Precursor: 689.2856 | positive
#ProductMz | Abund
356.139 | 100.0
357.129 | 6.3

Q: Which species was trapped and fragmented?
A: [2M+Na]+
Q: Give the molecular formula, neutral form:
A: C20H19N3O2
Q: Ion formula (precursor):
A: C40H38N6NaO4+
Q: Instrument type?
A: Bruker timsTOF Pro 2
Q: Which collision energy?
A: 20 eV
Q: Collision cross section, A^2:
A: 258.3
